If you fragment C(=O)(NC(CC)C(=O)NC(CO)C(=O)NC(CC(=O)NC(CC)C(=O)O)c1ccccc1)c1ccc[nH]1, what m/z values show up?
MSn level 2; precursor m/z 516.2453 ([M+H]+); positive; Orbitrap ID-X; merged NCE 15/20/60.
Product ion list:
Ion m/z      intensity    Ion
--------------------------------------
58.0651      16           C3H8N+
60.0443      5            C2H6NO+
94.0286      50           C5H4NO+
102.0549     11           C4H8NO2+
103.0541     4            C8H7+
105.0698     21           C8H9+
106.0651     26           C7H8N+
131.0491     38           C9H7O+
151.0866     14           C8H11N2O+
179.0819     16           C9H11N2O2+
192.1021     5            C11H14NO2+
193.0974     5            C10H13N2O2+
234.1129     5            C13H16NO3+
235.1081     42           C12H15N2O3+
251.1393     24           C13H19N2O3+
265.1298     4            C12H17N4O3+
338.1715     100          C16H24N3O5+
395.1721     5            C21H23N4O4+
413.1827     7            C21H25N4O5+
498.2350     6            C25H32N5O6+
